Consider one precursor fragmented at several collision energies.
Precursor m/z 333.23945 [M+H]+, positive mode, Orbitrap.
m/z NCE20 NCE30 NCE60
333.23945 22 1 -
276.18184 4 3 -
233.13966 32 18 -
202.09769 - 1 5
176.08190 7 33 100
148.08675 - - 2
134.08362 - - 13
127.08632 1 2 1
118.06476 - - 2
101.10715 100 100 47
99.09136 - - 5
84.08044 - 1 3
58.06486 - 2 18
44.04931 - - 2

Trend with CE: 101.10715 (C5H13N2+) dominant early, 176.08190 (C9H10N3O+) dominant late.
- Determine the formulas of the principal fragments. 233.13966 C12H17N4O+; 176.08190 C9H10N3O+; 134.08362 C8H10N2+; 101.10715 C5H13N2+; 58.06486 C3H8N+
- Which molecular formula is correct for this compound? C17H28N6O
- Elucidated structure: CN1CCN(C(=O)NCc2ccnc(N3CCN(C)CC3)c2)CC1
